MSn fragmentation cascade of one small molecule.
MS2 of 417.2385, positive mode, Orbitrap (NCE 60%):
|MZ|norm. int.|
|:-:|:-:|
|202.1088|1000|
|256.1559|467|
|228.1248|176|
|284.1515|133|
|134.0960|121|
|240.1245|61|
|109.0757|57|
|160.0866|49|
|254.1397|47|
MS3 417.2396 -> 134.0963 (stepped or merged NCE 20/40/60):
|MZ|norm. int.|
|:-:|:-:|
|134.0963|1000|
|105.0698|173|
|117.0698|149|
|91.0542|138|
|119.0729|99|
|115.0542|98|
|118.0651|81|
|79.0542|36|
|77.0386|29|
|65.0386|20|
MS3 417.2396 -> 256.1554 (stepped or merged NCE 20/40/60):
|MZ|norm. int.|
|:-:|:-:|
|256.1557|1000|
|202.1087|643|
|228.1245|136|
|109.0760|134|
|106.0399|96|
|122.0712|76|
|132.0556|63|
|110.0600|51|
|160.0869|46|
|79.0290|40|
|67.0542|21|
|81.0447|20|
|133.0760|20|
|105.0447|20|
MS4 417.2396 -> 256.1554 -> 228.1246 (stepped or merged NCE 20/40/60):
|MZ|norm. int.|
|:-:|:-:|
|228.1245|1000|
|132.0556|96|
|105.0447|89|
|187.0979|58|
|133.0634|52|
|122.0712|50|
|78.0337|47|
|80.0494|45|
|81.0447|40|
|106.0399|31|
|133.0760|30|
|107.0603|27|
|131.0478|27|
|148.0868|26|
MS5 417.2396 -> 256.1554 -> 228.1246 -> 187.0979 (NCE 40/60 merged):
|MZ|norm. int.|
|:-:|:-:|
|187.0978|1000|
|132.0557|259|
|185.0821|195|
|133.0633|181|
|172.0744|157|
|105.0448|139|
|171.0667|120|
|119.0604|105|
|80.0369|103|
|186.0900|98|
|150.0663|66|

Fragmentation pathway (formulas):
C24H29N6O+ -(C15H17N5O)-> C9H12N+
C24H29N6O+ -(C10H11NO)-> C14H18N5+ -(C2H4)-> C12H14N5+ -(C2H3N)-> C10H11N4+
{"adduct": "[M+H]+", "formula": "C24H28N6O", "smiles": "c12ccccc1CN(C(=O)C1CCN(c3nccc(-n4nc(C)cc4C)n3)CC1)CC2", "name": "2-{1-[4-(3,5-DIMETHYL-1H-PYRAZOL-1-YL)PYRIMIDIN-2-YL]PIPERIDINE-4-CARBONYL}-1,2,3,4-TETRAHYDROISOQUINOLINE"}
